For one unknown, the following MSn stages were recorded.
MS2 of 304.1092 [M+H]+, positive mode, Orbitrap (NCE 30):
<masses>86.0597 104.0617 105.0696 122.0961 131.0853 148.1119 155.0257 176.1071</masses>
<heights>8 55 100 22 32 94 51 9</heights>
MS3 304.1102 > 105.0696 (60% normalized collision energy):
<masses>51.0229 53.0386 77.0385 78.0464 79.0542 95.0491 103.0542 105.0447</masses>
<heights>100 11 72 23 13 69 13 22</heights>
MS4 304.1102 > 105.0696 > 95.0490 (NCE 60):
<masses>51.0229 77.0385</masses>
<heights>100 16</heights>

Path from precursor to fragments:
C17H19ClNO2+ -(C9H10ClNO2)-> C8H9+
Question: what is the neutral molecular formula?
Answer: C17H18ClNO2
Question: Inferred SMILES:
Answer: CC(Oc1ccccc1Cl)C(=O)NCCc1ccccc1
Question: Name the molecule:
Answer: 2-(2-chlorophenoxy)-N-(2-phenylethyl)propanamide
